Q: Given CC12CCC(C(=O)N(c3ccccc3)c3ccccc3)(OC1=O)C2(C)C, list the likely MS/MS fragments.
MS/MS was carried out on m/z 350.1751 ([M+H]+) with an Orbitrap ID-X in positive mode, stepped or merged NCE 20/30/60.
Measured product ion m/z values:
# large
168.081 [C12H10N+]	196.076 [C13H10NO+]	304.170 [C21H22NO+]
# medium
55.054 [C4H7+]	65.038 [C5H5+]	83.085 [C6H11+]	91.054 [C7H7+]	111.044 [C6H7O2+]	119.085 [C9H11+]	167.073 [C12H9N+]	222.091 [C15H12NO+]	350.175 [C22H24NO3+]
